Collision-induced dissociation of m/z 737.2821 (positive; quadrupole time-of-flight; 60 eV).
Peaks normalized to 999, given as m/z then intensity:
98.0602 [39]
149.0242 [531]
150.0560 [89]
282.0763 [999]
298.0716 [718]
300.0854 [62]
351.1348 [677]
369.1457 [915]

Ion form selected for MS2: [2M+H]+. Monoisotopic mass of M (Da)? 368.1372. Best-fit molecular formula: C20H20N2O5. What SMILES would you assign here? COc1ccc(C(=O)N2CCCC2)cc1NC(=O)c1ccc(C(=O)O)cc1.
